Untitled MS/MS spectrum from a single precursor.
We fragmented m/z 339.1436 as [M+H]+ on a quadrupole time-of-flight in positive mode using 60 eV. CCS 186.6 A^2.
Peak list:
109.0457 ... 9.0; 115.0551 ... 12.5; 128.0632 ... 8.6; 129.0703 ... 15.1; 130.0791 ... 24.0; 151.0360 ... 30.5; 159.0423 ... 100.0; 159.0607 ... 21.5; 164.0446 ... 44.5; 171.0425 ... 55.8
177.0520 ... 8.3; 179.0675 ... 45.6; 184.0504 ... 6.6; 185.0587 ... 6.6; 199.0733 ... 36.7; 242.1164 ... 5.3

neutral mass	338.1354
precursor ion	C16H18F3N4O+
fragments	242.1164 C13H15F3N+, 199.0733 C11H10F3+, 185.0587 C10H8F3+, 171.0425 C9H6F3+, 159.0607 C11H8F+, 159.0423 C8H6F3+, 129.0703 C10H9+
formula	C16H17F3N4O
rdbe	9
groups	amide; benzene ring; piperidine; trifluoromethyl
smiles	O=C(Cn1ccnn1)N1CCC(c2ccc(C(F)(F)F)cc2)CC1
